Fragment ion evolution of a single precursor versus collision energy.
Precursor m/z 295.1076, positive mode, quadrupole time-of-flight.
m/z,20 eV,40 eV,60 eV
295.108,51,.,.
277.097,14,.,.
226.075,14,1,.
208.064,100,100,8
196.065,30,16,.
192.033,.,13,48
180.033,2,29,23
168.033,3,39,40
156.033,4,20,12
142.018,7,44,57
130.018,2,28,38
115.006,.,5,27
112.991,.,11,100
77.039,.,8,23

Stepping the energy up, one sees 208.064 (C10H11ClN3+) lose its lead to 112.991 (C4H2ClN2+).
adduct: [M+H]+
fragments: 277.097 C12H14ClN6+; 226.075 C10H13ClN3O+; 208.064 C10H11ClN3+; 196.065 C9H11ClN3+; 192.033 C9H7ClN3+; 180.033 C8H7ClN3+; 168.033 C7H7ClN3+; 156.033 C6H7ClN3+
formula: C12H15ClN6O
smiles: c1nc(N2CCCC(O)(Cn3ccnn3)C2)ncc1Cl
